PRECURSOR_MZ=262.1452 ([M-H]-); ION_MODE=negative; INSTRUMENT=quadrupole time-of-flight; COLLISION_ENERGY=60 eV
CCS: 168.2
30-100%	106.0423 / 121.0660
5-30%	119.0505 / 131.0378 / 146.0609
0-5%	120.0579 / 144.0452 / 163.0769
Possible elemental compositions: C15H21NO3 (+1.3 ppm), C13H23F2NS (+2.1 ppm), C10H22ClN5O (+4.5 ppm), C8H18FN7O2 (+7.1 ppm); 8 CHNOPSFCl formulas within 10 ppm. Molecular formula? C15H21NO3. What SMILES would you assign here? CCc1ccc(C(=O)NC2CC(O)C2(C)C)c(O)c1.
